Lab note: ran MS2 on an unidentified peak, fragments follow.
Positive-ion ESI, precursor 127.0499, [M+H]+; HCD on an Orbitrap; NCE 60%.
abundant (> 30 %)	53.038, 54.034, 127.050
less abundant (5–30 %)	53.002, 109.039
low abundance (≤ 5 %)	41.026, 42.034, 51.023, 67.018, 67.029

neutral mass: 126.0429
precursor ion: C5H7N2O2+
fragments: 109.039 C5H5N2O+
neutral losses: H2O (water) to 109.039
formula: C5H6N2O2
rdbe: 4
groups: carboxylic acid; pyrazole
smiles: Cc1cc(C(=O)O)n[nH]1
